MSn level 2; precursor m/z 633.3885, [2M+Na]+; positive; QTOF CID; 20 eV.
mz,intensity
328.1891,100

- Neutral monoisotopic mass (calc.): 305.1991
- Elemental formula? C18H27NO3
- Elemental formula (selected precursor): C36H54N2NaO6+
- Peak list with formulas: 328.1891 C18H27NNaO3+
